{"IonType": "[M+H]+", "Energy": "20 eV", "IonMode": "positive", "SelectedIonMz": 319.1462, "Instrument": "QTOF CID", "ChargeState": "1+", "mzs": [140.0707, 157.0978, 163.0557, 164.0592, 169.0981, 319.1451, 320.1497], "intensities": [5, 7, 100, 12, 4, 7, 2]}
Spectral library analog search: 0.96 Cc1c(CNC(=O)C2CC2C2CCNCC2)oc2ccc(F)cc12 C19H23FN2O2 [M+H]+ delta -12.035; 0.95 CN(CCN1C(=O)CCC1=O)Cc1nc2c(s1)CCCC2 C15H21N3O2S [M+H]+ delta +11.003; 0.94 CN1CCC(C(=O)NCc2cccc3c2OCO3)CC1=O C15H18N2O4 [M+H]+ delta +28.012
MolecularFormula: C17H19FN2O3
Q: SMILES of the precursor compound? Cc1c(CNC(=O)C2CCN(C)C(=O)C2)oc2ccc(F)cc12
